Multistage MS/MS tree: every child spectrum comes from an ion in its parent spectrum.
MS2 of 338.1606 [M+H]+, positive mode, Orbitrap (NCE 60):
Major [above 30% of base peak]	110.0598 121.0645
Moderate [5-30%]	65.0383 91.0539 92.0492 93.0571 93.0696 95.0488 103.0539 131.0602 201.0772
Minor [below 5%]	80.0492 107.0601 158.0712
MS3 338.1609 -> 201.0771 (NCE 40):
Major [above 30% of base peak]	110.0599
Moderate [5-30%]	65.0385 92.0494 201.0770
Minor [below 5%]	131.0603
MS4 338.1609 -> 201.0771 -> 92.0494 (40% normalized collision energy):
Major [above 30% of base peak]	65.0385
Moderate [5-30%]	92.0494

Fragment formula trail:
C18H20N5O2+ -(C8H11NO)-> C10H9N4O+ -(C4H3N3O)-> C6H6N+
1. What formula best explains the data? C18H19N5O2
2. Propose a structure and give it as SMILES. O=C(NCCc1ccc(O)cc1)Nc1ccn(Cc2ccccn2)n1
